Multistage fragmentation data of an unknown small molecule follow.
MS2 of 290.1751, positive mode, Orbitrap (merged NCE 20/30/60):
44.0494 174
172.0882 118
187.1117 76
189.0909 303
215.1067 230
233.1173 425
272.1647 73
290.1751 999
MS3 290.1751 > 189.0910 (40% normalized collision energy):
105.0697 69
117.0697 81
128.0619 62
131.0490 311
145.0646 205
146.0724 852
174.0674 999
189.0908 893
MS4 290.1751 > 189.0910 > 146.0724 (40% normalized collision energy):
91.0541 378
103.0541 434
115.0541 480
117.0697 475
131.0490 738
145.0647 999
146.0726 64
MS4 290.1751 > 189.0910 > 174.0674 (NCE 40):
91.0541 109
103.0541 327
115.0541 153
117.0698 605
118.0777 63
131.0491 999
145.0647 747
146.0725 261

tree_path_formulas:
C17H24NO3+ -(C5H11NO)-> C12H13O2+ -(C2H3O)-> C10H10O+
C17H24NO3+ -(C5H11NO)-> C12H13O2+ -(CH3)-> C11H10O2+
Question: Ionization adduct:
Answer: [M+H]+
Question: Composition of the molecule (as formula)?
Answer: C17H23NO3
Question: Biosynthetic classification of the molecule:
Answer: Alkaloids; Tyrosine alkaloids; Amarylidaceae alkaloids
Question: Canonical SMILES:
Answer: C1C(O)CCC23CCN(C)Cc4ccc(OC)c(c42)OC13
Question: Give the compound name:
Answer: Lycoramine
Question: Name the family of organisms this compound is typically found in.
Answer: Amaryllidaceae
